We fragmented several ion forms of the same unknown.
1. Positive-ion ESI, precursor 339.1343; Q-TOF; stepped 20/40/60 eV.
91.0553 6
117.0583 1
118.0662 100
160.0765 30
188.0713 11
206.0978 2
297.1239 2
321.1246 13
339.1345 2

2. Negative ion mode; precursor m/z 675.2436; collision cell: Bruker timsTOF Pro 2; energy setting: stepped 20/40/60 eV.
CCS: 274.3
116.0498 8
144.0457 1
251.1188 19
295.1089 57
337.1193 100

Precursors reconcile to 338.1270 from 339.1343 as [M+H]+, 338.1254 from 675.2436 as [2M-H]-.
FORMULA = C19H18N2O4
FRAGMENTS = from the [2M-H]- precursor, 337.1193 C19H17N2O4-; 295.1089 C17H15N2O3-; 251.1188 C16H15N2O-; 116.0498 C8H6N-
SMILES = CC(=O)N1c2ccccc2CC1C(=O)NCc1cccc(C(=O)O)c1
